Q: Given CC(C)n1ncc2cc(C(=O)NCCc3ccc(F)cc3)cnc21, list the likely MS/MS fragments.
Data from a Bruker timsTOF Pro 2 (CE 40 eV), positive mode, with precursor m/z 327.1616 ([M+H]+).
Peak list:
103.0544 13 C8H7+
119.0482 17
123.0610 25 C8H8F+
136.0511 35
146.0354 13 C7H4N3O+
148.0511 100 C7H6N3O+
285.1153 56 C15H14FN4O+
CCS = 181.2
